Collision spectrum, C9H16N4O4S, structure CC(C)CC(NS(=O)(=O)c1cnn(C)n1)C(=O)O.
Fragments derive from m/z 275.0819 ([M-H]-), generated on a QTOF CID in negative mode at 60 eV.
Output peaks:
[
61.969 ... 5;
63.962 ... 4;
77.964 ... 39;
78.972 ... 6;
79.980 ... 100;
82.041 ... 15
]
